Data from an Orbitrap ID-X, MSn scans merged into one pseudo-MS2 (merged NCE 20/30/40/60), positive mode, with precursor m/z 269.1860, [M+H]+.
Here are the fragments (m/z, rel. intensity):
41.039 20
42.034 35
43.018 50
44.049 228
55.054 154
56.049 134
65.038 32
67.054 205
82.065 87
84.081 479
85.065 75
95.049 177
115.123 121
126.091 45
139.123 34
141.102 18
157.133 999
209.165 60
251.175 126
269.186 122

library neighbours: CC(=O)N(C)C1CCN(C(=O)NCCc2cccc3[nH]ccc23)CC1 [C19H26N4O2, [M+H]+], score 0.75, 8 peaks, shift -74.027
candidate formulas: C14H24N2O3 (+0.1 ppm), C7H24N8OS (-2.4 ppm), C9H25ClN6O (+3.3 ppm), C8H25N6O2P (+4.0 ppm), C11H25FN2O4 (-4.1 ppm); 6 CHNOPSFCl formulas within 5 ppm
formula: C14H24N2O3
precursor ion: C14H25N2O3+
smiles: CC(=O)N1CCC(CN(C)C(=O)C2(O)CCCC2)C1
